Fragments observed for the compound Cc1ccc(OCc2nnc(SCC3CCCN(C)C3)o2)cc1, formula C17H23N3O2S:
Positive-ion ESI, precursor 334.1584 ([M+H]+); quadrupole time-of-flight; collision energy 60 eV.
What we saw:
MZ	norm. int.	Ion
70.0655	116	C4H8N+
77.0389	33	C6H5+
79.0550	48	C6H7+
81.0572	24	C5H7N+
81.0704	21	C6H9+
82.0656	256	C5H8N+
84.0814	226	C5H10N+
85.0108	30	C4H5S+
87.9853	34
94.0652	55	C6H8N+
95.0733	32	C6H9N+
96.0814	340	C6H10N+
97.0889	527	C6H11N+
98.0963	231	C6H12N+
101.0423	27	C5H9S+
110.0969	616	C7H12N+
112.1124	869	C7H14N+
113.0423	45	C6H9S+
130.0694	22	C6H12NS+
144.0845	1000	C7H14NS+
